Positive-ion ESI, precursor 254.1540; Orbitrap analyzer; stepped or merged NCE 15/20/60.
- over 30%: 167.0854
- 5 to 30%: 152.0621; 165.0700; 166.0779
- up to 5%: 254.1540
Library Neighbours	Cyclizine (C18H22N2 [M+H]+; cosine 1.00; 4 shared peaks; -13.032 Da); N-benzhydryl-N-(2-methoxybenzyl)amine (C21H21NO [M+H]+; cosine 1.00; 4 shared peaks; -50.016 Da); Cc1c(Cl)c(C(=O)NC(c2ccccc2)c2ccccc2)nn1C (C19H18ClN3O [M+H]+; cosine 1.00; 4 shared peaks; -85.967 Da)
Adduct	[M+H]+
Neutral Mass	253.1467
Formula	C17H19NO
Fragments	167.0854 C13H11+, 166.0779 C13H10+, 165.0700 C13H9+
Rdbe	9
Smiles	CC1C(O)CN1C(c1ccccc1)c1ccccc1
Name	(2s,3r)-1-(diphenylmethyl)-2-methylazetidin-3-ol
